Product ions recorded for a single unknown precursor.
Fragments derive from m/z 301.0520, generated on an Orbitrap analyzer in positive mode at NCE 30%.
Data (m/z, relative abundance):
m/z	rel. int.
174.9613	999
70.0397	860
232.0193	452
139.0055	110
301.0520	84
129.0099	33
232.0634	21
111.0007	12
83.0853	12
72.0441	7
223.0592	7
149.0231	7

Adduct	[M+H]+
Formula	C11H13ClN4O2S
Smiles	CC(CNS(=O)(=O)c1ccc(Cl)cc1)n1cncn1
